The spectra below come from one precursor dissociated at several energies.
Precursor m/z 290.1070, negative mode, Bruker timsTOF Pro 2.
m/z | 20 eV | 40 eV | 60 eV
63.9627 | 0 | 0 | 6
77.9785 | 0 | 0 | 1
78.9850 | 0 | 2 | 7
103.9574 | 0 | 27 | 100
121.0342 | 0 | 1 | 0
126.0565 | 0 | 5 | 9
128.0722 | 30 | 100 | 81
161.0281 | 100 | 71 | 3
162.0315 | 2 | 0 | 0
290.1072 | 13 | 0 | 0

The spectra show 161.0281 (C6H9O3S-) as the strongest signal at low energy, with 103.9574 (C2O3S-) taking its place at high energy.
Q: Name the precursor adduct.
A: [M-H]-
Q: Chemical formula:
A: C12H21NO5S
Q: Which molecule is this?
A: 1-[2-(2-methylpropane-2-sulfonyl)acetyl]piperidine-4-carboxylic acid
Q: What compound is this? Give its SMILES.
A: CC(C)(C)S(=O)(=O)CC(=O)N1CCC(C(=O)O)CC1
